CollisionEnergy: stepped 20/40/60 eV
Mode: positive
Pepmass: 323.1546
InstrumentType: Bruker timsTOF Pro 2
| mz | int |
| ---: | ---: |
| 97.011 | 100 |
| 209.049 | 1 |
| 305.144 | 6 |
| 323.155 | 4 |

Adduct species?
[M+H]+
Formula:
C15H22N4O2S
Rings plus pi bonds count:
7
Any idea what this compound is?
N-(2-hydroxy-4,4-dimethylpentyl)-1-[(thiophen-2-yl)methyl]-1H-1,2,3-triazole-4-carboxamide
Structure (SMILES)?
CC(C)(C)CC(O)CNC(=O)c1cn(Cc2cccs2)nn1
